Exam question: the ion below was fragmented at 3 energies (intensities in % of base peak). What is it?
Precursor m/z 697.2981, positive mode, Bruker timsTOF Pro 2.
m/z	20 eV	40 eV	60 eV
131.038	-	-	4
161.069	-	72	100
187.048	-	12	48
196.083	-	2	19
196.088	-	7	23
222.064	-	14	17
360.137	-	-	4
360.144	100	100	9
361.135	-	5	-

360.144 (C18H19N5NaO2+) dominates at low energy and 161.069 (C7H10N2NaO+) at high energy.
Which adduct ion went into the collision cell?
[2M+Na]+
Q: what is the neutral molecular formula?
C18H19N5O2
Give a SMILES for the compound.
Cc1ccn(C)c(=O)c1NC(=O)Nc1ccn(Cc2ccccc2)n1
Compound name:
3-(1-benzyl-1H-pyrazol-3-yl)-1-(1,4-dimethyl-2-oxo-1,2-dihydropyridin-3-yl)urea
